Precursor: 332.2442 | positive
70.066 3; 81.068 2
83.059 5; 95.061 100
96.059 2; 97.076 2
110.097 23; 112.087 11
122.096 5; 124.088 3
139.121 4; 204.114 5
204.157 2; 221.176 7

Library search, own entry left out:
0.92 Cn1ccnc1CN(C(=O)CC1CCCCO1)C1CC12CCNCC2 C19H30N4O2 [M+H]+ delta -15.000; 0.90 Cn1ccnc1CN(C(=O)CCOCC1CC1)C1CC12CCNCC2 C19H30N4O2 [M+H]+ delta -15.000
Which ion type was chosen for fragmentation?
[M+H]+
Elemental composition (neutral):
C18H29N5O
Peak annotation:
221.176 C12H21N4+; 204.114 C11H14N3O+; 112.087 C5H10N3+; 110.097 C7H12N+; 95.061 C5H7N2+
Identify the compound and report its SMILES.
Cn1ccnc1CN(C(=O)CC1(N)CCC1)C1CC12CCNCC2
Which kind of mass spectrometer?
Bruker timsTOF Pro 2
Collision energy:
40 eV
Collision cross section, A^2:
180.4
